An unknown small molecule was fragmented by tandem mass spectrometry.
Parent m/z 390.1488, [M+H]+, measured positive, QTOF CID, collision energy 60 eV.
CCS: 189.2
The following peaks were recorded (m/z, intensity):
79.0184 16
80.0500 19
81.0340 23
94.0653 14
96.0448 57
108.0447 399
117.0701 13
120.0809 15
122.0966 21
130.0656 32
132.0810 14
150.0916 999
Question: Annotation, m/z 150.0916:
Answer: C9H12NO+
Question: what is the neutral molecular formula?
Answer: C19H23N3O4S
Question: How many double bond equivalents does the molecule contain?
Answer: 10
Question: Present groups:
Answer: amide, tertiary amine, sulfonamide, benzene ring, pyrrolidine, furan
Question: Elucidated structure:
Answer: o1c(CN2Cc3ccccc3CC2C(N)=O)ccc1S(=O)(=O)N1CCCC1
